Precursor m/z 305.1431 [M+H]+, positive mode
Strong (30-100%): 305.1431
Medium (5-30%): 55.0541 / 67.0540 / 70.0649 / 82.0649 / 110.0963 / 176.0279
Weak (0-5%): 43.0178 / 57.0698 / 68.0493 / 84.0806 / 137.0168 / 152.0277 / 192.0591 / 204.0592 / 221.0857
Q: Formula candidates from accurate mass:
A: C15H20N4OS (+0.1 ppm), C12H18F2N4O3 (+3.7 ppm), C10H20F4N4S (+4.4 ppm); 15 CHNOPSFCl formulas within 5 ppm
Q: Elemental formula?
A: C15H20N4OS
Q: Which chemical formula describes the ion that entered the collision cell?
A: C15H21N4OS+
Q: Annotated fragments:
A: 176.0279 C8H6N3S+; 110.0963 C7H12N+; 82.0649 C5H8N+; 70.0649 C4H8N+; 67.0540 C5H7+
Q: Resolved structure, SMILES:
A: c1cc2sc(NC3CCN(C4CCOCC4)C3)nc2cn1
Q: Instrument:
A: Orbitrap ID-X
Q: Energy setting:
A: NCE 20/45/60 merged
